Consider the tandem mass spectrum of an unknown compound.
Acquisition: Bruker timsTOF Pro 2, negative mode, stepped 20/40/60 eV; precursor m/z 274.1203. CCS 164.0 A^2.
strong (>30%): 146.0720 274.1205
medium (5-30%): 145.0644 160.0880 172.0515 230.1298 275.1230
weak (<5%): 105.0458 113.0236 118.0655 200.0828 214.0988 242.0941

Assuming [M-H]-, what neutral mass results? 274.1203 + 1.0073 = 275.1276 Da.
16 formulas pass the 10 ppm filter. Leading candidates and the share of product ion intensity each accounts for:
C14H17N3O3 +2.1 ppm, 95%
C12H19F2N3S +2.9 ppm, 66%
C8H18N7O2P +5.9 ppm, 95%
C9H17F4N3O2 +6.9 ppm, 43%
C12H14FN7 -6.9 ppm, 78%
Fragment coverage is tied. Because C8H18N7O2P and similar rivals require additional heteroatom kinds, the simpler C14H17N3O3 is chosen (+2.1 ppm; RDBE 8).
MS2 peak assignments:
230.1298 C13H16N3O-, loss of carbon dioxide (CO2)
200.0828 C11H10N3O-, loss of C3H6O2
172.0515 C9H6N3O-, loss of C5H10O2
160.0880 C9H10N3-, loss of C5H6O3
146.0720 C8H8N3-, loss of C6H8O3
Annotation: O=C(CCCC(=O)Nc1cc(C)c2cn[nH]c2c1)OC, C14H17N3O3
